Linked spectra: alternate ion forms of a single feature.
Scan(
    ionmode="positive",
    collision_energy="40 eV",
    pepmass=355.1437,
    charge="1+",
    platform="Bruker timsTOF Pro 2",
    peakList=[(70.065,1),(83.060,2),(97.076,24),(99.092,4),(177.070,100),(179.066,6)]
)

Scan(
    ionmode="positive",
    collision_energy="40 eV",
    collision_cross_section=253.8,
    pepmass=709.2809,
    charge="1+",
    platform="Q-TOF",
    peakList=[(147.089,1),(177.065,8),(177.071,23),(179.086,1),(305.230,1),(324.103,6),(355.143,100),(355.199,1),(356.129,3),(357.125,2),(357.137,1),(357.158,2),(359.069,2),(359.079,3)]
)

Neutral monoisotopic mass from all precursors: 354.1364 from 355.1437 as [M+H]+; 354.1368 from 709.2809 as [2M+H]+.
MolecularFormula:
C15H22N4O4S
Write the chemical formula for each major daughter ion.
from the [2M+H]+ precursor, 355.143 C15H23N4O4S+, 177.065 C9H9N2O2+
SMILES:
CNC(=O)c1cccc(NC(=O)CN2CCN(S(C)(=O)=O)CC2)c1
